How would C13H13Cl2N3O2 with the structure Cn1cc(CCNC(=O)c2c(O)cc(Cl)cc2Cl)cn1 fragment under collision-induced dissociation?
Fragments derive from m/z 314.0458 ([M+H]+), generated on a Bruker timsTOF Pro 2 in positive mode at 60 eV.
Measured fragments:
188.951 (347, C7H3Cl2O2+), 132.961 (616, C5H3Cl2+), 126.104 (35, C6H12N3+), 109.077 (999, C6H9N2+), 96.984 (39, C5H2Cl+), 96.069 (24, C5H8N2+), 92.051 (38, C6H6N+), 83.062 (35, C4H7N2+), 82.066 (154), 81.055 (41), 80.051 (49, C5H6N+)
